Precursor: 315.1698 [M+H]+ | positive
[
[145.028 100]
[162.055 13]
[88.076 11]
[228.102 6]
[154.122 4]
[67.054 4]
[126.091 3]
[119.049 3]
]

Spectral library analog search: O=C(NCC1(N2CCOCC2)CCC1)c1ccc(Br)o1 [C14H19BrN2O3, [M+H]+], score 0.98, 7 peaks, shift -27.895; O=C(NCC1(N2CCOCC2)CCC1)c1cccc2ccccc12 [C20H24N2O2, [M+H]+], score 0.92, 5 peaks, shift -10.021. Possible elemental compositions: C18H22N2O3 (-1.7 ppm), C13H22F4N2O2 (+2.5 ppm), C18H25ClF2 (+3.9 ppm); 18 CHNOPSFCl formulas within 5 ppm. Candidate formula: C18H22N2O3. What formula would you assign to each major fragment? 228.102 C14H14NO2+; 162.055 C9H8NO2+; 154.122 C9H16NO+; 145.028 C9H5O2+; 88.076 C4H10NO+. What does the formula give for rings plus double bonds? 9. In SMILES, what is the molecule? O=C(NCC1(N2CCOCC2)CCC1)c1cc2ccccc2o1. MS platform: Orbitrap ID-X. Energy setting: 45% (normalized).
